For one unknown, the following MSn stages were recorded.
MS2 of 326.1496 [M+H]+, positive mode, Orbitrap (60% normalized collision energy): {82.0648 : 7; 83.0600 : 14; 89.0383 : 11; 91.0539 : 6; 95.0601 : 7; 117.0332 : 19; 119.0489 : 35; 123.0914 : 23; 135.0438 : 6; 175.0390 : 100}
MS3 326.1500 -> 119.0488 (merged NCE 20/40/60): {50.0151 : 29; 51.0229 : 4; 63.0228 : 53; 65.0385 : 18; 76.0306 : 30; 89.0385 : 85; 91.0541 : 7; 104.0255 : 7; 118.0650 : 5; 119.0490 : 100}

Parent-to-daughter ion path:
C18H20N3O3+ -(C10H13N3O2)-> C8H7O+
1. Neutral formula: C18H19N3O3
2. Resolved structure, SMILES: C1(Cn2ccnc2C)CN(C(=O)c2cc3cccc(OC)c3o2)C1
